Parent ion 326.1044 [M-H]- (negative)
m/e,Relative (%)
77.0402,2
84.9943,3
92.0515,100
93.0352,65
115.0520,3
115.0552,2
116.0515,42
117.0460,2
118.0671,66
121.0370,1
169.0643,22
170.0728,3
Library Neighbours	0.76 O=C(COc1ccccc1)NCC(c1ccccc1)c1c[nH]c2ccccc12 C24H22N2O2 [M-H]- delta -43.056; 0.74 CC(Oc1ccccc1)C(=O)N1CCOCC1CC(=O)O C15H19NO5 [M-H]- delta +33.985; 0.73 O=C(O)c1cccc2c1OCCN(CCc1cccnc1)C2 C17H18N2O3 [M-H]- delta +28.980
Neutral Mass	327.1107
Candidate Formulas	C9H19FN5O5P (+2.7 ppm), C18H17NO5 (+3.1 ppm), C12H18N5O4P (+6.2 ppm), C13H17F4NO4 (+7.0 ppm); 48 CHNOPSFCl formulas within 10 ppm
Formula	C18H17NO5
Fragments	118.0671 C8H8N-, 93.0352 C6H5O-, 92.0515 C6H6N-
Smiles	O=C(O)C1CN(C(=O)c2ccccc2Oc2ccccc2)CCO1
Name	4-(2-phenoxybenzoyl)morpholine-2-carboxylic acid
Instrument	Bruker timsTOF Pro 2
Collision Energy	60 eV
Ccs	178.6
